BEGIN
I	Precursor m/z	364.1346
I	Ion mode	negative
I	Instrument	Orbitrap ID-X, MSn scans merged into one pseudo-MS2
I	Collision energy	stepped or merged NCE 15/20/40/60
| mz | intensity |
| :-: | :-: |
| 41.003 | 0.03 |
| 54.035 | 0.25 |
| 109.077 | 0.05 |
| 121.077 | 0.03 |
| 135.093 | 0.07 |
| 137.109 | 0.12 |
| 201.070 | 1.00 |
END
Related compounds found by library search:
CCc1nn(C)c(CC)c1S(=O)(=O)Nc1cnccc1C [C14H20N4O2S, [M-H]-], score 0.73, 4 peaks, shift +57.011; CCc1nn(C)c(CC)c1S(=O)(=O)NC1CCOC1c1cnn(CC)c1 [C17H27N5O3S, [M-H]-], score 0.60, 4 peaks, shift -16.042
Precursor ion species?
[M-H]-
What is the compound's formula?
C17H23N3O4S
Structure, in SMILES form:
CCc1nn(C)c(CC)c1S(=O)(=O)NC(C(=O)O)c1cccc(C)c1
